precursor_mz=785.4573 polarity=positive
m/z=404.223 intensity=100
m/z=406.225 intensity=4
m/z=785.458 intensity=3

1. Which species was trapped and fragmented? [2M+Na]+
2. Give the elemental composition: C21H35NO3S
3. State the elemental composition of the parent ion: C42H70N2NaO6S2+
4. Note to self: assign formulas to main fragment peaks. 404.223 C21H35NNaO3S+
5. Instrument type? Bruker timsTOF Pro 2
6. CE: 20 eV
7. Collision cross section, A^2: 283.7
